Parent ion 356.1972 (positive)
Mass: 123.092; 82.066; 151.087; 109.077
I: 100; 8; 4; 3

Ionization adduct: [M+H]+
Formula: C20H25N3O3
The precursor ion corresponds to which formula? C20H26N3O3+
Which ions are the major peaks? 151.087 C8H11N2O+, 123.092 C7H11N2+, 82.066 C5H8N+
Which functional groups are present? carboxylic acid; amide; benzene ring; piperidine; pyrazole
Identify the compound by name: 4-phenyl-1-[2-(1,3,5-trimethyl-1H-pyrazol-4-yl)acetyl]piperidine-4-carboxylic acid
Structure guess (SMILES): c1ccccc1C1(C(=O)O)CCN(C(=O)Cc2c(C)nn(C)c2C)CC1
MS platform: Bruker timsTOF Pro 2
CE: 60 eV
CCS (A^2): 193.8
